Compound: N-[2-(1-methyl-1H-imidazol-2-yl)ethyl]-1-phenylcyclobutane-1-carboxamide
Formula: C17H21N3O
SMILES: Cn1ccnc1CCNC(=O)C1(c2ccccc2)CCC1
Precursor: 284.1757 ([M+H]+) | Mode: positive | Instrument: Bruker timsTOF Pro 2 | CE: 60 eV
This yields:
65.038; 25 <C5H5+>
77.039; 204 <C6H5+>
81.045; 45 <C4H5N2+>
91.054; 1000 <C7H7+>
97.076; 51 <C5H9N2+>
103.055; 803 <C8H7+>
109.076; 355 <C6H9N2+>
115.054; 110 <C9H7+>
116.062; 170 <C9H8+>
128.062; 36 <C10H8+>
129.071; 89 <C10H9+>
131.086; 119 <C10H11+>
CCS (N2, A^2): 169.3
